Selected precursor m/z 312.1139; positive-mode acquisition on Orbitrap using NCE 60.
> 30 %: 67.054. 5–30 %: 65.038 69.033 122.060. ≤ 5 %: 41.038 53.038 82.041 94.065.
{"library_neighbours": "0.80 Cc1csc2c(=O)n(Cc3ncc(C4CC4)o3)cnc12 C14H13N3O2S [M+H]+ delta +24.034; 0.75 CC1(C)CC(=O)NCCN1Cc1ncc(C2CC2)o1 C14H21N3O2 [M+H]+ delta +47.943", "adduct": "[M+H]+", "formula": "C17H14FN3O2", "fragments": "122.060 C7H8NO+; 41.038 C3H5+", "smiles": "Fc1ccccc1-c1ccc(=O)n(Cc2ncc(C3CC3)o2)n1"}
